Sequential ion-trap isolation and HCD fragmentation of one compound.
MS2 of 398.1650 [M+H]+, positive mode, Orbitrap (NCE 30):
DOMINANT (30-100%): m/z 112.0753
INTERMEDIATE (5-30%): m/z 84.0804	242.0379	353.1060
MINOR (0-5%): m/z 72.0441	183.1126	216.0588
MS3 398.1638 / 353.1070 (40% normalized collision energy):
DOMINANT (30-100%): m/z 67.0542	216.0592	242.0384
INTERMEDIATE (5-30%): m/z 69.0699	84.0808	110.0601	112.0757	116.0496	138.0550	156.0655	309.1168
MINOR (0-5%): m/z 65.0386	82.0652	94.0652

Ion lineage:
C20H24N5O2S+, minus C2H7N gives C18H17N4O2S+
Anyone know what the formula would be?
C20H23N5O2S
Any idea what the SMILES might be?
C1CN(C(=O)N(C)C)CCC1C(=O)Nc1ncc(Cc2ccc(C#N)cc2)s1
